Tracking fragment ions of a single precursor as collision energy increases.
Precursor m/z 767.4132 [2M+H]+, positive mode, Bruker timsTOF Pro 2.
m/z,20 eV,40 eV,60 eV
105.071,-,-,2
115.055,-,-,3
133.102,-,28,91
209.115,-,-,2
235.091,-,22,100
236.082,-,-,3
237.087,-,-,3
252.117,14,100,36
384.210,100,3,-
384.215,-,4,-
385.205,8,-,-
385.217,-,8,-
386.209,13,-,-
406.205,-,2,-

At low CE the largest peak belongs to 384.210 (C22H30N3OS+); by high CE, 235.091 (C12H15N2OS+) is largest.
Q: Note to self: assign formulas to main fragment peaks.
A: 384.210 C22H30N3OS+, 252.117 C12H18N3OS+, 235.091 C12H15N2OS+, 133.102 C10H13+
Q: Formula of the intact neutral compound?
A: C22H29N3OS
Q: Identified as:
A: 4-{4H,5H,6H-cyclopenta[d][1,3]thiazol-2-yl}-N-[1-(3,4-dimethylphenyl)ethyl]piperidine-1-carboxamide
Q: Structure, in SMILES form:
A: Cc1ccc(C(C)NC(=O)N2CCC(c3nc4c(s3)CCC4)CC2)cc1C
